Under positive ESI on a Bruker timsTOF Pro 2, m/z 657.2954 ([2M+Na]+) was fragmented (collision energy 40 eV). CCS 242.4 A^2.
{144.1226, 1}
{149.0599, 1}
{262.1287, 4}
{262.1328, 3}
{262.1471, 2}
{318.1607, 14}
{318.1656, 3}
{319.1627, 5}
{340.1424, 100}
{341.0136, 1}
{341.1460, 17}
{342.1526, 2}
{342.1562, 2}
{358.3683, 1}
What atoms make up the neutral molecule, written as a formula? C17H20FN3O2. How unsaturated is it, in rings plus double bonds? 9. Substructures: amide; benzene ring; indole; pyrrolidine; aryl fluoride. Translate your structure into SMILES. CCC(=O)N1CCC(NC(=O)Cc2c[nH]c3ccc(F)cc23)C1.
